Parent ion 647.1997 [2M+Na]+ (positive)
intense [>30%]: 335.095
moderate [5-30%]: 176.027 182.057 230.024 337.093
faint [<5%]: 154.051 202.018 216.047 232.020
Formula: C16H16N4OS
Groups: benzene ring
Smiles: Cc1cccc(CS(=O)Cc2nnnn2-c2ccccc2)c1
Instrument: Bruker timsTOF Pro 2
Collision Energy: stepped 20/40/60 eV
Ccs: 250.4
